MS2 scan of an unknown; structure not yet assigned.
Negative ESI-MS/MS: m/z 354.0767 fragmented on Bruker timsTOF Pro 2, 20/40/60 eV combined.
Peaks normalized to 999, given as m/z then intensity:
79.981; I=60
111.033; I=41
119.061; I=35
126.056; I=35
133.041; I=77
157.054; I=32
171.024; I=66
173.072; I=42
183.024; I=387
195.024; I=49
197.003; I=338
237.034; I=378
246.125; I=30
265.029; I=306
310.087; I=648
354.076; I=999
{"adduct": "[M-H]-", "formula": "C14H17N3O6S", "name": "2-{N-methyl-1-[5-oxo-1-(3-sulfamoylphenyl)pyrrolidin-3-yl]formamido}acetic acid", "smiles": "CN(CC(=O)O)C(=O)C1CC(=O)N(c2cccc(S(N)(=O)=O)c2)C1"}
